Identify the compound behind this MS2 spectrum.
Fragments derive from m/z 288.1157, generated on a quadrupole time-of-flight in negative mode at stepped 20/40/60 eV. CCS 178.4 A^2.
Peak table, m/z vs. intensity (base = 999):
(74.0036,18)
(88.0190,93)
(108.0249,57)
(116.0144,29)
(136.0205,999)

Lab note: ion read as [M-H]-, so M = 288.1157 + 1.0073 = 289.1230 Da.
Elemental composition C15H16FN3O2 (+1.1 ppm, RDBE 9), picked from 26 formulas within 10 ppm.
Identify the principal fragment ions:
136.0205 C7H3FNO-, loss of C8H12N2O
108.0249 C6H3FN-, loss of C9H12N2O2
88.0190 C6H2N-, loss of C9H13FN2O2
Substructure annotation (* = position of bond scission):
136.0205 *c1noc2ccc(F)cc12
ID: NC1CC(C(=O)NCc2noc3ccc(F)cc23)C2CC12  FORMULA: C15H16FN3O2
